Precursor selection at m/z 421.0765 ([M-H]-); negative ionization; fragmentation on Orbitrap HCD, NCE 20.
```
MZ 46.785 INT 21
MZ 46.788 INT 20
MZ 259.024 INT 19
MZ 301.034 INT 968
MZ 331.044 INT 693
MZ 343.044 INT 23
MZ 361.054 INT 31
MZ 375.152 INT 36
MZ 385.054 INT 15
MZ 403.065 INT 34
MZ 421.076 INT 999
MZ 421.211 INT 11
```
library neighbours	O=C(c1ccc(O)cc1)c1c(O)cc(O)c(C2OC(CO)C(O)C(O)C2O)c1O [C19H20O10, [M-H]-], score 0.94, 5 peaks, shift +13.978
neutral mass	422.0849
formula	C19H18O11
fragments	403.065 C19H15O10-; 361.054 C17H13O9-; 331.044 C16H11O8-; 301.034 C15H9O7-
class	Organoheterocyclic compounds > Benzopyrans > 1-benzopyrans
name	Isomangiferin
smiles	O=c1c2cc(O)c(O)cc2oc2c(C3OC(CO)C(O)C(O)C3O)c(O)cc(O)c12
reported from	Iris domestica, Mangifera indica, Hypericum sikokumontanum, Hypericum maculatum, among others
